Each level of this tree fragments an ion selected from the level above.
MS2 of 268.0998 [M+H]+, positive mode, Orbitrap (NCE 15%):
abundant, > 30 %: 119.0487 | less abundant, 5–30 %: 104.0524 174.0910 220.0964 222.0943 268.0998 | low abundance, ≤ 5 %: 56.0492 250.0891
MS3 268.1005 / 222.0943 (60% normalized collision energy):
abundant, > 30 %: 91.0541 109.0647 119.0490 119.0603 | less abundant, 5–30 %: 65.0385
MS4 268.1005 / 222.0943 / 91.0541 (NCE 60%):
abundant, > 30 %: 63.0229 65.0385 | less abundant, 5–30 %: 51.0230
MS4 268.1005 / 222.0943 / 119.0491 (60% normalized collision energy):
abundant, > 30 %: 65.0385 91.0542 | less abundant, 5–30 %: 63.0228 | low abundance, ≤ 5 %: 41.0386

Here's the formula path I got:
C13H18NO3S+, minus CH2O2 gives C12H16NOS+, minus C5H9NOS gives C7H7+
C13H18NO3S+, minus CH2O2 gives C12H16NOS+, minus C4H9NS gives C8H7O+
- Formula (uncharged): C13H17NO3S
- Which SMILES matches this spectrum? c1cc(C(=O)NC(CCSC)C(=O)O)ccc1C
